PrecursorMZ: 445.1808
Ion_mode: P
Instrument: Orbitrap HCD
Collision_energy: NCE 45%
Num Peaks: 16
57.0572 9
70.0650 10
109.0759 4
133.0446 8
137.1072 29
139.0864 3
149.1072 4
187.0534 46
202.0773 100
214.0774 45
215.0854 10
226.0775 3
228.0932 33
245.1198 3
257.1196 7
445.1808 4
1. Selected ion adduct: [M+H]+
2. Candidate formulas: C14H29ClN6O8 (0.0 ppm), C21H25FN6O2S (-1.9 ppm), C29H26F2S (+2.7 ppm), C21H22F2N6O3 (+3.1 ppm), C25H25N4O2P (+4.5 ppm); 99 CHNOPSFCl formulas within 5 ppm
3. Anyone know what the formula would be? C21H25FN6O2S
4. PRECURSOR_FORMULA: C21H26FN6O2S+
5. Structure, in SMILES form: CCn1nc(C)c(S(=O)(=O)N(C)C2CN(c3ccc(-c4ccc(F)cc4)nn3)C2)c1C
